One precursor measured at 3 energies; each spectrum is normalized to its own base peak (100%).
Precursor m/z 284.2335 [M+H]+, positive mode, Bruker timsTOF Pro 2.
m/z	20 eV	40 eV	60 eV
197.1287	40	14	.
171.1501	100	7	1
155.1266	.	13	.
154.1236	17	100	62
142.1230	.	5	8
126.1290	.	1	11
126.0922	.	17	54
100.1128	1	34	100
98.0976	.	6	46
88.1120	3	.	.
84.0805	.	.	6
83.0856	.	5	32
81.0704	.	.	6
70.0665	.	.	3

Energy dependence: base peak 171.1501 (C9H19N2O+) at low CE -> 100.1128 (C6H14N+) at high CE.
{"fragments": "197.1287 C10H17N2O2+; 171.1501 C9H19N2O+; 154.1236 C9H16NO+; 126.1290 C8H16N+; 126.0922 C7H12NO+; 100.1128 C6H14N+; 98.0976 C6H12N+; 83.0856 C6H11+", "formula": "C15H29N3O2", "smiles": "CC(C)C(C)NC(=O)NCCC(=O)N1CCCCCC1"}
